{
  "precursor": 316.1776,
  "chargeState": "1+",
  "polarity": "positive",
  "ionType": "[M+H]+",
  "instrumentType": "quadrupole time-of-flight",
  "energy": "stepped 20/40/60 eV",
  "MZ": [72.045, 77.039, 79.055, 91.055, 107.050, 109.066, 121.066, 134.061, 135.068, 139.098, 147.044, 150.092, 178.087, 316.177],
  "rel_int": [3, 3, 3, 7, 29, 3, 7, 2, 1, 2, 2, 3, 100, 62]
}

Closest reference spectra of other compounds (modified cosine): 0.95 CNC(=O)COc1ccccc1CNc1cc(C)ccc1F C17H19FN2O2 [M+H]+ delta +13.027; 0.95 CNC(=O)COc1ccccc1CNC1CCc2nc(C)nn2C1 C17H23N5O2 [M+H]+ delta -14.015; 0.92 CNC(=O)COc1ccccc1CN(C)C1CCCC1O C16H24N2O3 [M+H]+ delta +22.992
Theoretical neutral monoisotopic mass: 315.1695
State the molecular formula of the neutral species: C16H21N5O2
Q: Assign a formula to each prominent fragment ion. 178.087 C10H12NO2+; 150.092 C9H12NO+; 121.066 C8H9O+; 107.050 C7H7O+; 91.055 C7H7+
Is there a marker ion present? 91.055 = benzyl/tropylium; 77.039 = phenyl
Can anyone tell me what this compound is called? N-methyl-2-{2-[({5H,6H,7H,8H-[1,2,4]triazolo[1,5-a]pyridin-6-yl}amino)methyl]phenoxy}acetamide
Canonical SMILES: C(Oc1ccccc1CNC1CCc2ncnn2C1)C(=O)NC
